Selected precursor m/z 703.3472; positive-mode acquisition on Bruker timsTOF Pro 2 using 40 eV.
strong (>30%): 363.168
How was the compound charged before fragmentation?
[2M+Na]+
What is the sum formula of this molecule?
C20H24N2O3
Fragmentation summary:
363.168 C20H24N2NaO3+
Calculate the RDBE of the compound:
10
